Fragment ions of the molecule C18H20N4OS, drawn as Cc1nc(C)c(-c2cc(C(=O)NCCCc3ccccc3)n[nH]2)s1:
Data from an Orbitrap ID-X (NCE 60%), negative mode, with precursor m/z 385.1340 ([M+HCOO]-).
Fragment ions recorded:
strong (>30%): 65.0139 137.0171
medium (5-30%): 95.9907 110.0064 178.0436
weak (<5%): 40.0188
